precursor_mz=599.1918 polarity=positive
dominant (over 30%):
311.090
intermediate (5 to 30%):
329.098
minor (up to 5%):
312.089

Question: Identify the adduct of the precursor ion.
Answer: [2M+Na]+
Question: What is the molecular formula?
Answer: C17H12N4O
Question: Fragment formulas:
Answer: 311.090 C17H12N4NaO+
Question: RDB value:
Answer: 14
Question: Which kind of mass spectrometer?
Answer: Bruker timsTOF Pro 2
Question: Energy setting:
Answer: 20 eV
Question: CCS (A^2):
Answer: 281.8
